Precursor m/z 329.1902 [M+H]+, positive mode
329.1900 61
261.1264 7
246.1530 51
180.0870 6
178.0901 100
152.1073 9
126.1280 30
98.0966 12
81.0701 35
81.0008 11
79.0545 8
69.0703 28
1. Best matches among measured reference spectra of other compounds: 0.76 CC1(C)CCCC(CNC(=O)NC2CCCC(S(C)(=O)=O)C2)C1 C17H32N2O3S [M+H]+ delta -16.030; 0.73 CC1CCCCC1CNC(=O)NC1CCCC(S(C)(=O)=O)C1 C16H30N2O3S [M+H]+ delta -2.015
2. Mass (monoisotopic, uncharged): 328.1821
3. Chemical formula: C16H28N2O3S
4. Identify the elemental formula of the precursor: C16H29N2O3S+
5. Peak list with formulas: 178.0901 C7H16NO2S+; 126.1280 C8H16N+; 98.0966 C6H12N+; 81.0701 C6H9+; 69.0703 C5H9+
6. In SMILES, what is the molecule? C1CC1N(C(=O)NC1CCCCC1S(C)(=O)=O)C(C)C1CC1
7. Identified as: 3-cyclopropyl-3-(1-cyclopropylethyl)-1-[(1R,2R)-2-methanesulfonylcyclohexyl]urea
8. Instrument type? Bruker timsTOF Pro 2
9. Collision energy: stepped 20/40/60 eV
10. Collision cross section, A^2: 173.9
